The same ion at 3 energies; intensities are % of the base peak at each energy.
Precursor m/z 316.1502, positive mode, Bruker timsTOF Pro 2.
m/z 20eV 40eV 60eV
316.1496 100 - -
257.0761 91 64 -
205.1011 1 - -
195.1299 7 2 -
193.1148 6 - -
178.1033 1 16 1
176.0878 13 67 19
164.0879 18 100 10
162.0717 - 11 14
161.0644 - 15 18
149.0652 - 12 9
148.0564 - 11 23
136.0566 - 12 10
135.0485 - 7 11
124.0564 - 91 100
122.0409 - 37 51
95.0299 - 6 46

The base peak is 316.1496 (C14H23FN3O2S+) when the collision energy is low and 124.0564 (C7H7FN+) when it is high.
{"adduct": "[M+H]+", "formula": "C14H22FN3O2S", "smiles": "CCCNS(=O)(=O)NCC1CCN(c2ccc(F)cc2)C1", "name": "({[1-(4-fluorophenyl)pyrrolidin-3-yl]methyl}sulfamoyl)(propyl)amine"}
